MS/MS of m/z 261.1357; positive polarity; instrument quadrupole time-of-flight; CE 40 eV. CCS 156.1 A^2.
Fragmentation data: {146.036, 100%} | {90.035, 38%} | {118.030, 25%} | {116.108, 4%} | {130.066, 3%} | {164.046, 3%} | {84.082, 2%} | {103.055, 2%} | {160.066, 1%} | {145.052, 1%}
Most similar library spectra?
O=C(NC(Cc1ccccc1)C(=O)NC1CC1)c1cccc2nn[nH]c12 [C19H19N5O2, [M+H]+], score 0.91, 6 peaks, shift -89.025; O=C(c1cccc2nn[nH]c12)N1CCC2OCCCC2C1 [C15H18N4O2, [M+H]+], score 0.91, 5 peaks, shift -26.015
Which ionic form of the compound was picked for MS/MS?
[M+H]+
Q: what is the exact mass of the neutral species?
260.1273
Formula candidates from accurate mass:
C11H21N2O3P (-2.1 ppm), C13H16N4O2 (+4.2 ppm), C10H20ClF3N2 (+6.6 ppm), C8H16F4N4O (+9.2 ppm); 13 CHNOPSFCl formulas within 10 ppm
Formula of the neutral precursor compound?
C13H16N4O2
Assign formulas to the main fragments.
146.036 C7H4N3O+, 116.108 C6H14NO+, 90.035 C6H4N+
The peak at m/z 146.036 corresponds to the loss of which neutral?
C6H13NO
What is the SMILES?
COCCN(C(=O)c1cccc2nn[nH]c12)C1CC1
